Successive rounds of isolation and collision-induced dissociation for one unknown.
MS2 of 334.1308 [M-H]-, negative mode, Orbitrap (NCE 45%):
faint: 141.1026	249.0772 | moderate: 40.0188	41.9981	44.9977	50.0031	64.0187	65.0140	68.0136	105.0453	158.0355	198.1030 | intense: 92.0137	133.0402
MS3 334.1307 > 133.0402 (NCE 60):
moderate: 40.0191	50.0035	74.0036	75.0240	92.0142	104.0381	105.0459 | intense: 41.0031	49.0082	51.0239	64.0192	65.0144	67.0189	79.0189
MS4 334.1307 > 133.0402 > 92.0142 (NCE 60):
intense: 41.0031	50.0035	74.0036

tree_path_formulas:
C18H16N5O2- -(C11H11N3O)-> C7H5N2O- -(C2H3N)-> C5H2NO-
What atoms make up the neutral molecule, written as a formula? C18H17N5O2. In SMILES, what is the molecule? CC(C)n1ncc2ccc(NC(=O)c3cc(-c4ccco4)[nH]n3)cc21. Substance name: 5-(furan-2-yl)-N-[1-(propan-2-yl)-1H-indazol-6-yl]-1H-pyrazole-3-carboxamide.
